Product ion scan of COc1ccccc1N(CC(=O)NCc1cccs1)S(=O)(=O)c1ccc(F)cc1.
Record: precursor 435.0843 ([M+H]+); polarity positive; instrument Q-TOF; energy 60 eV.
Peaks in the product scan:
[136.0762,100],[123.0681,2],[121.0526,67],[120.0448,27],[118.0657,4],[108.0811,3],[108.0448,3],[107.0496,2],[106.0654,2],[97.0107,22],[93.0576,4],[91.0544,3]
Collision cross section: 196.0
